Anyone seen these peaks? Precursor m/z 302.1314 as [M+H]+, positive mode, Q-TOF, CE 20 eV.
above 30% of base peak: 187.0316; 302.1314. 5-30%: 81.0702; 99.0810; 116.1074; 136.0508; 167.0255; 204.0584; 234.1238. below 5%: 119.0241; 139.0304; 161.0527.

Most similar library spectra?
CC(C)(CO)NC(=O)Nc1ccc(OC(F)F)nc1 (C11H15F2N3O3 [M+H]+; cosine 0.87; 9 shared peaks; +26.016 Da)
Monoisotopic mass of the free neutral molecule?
301.1238
Formula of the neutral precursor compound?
C13H17F2N3O3
Interpreted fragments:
234.1238 C12H16N3O2+; 204.0584 C7H8F2N3O2+; 187.0316 C7H5F2N2O2+; 167.0255 C7H4FN2O2+; 136.0508 C6H6N3O+; 116.1074 C6H14NO+; 99.0810 C6H11O+; 81.0702 C6H9+
Can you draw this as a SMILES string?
CCC1OCCC1NC(=O)Nc1ccc(OC(F)F)nc1
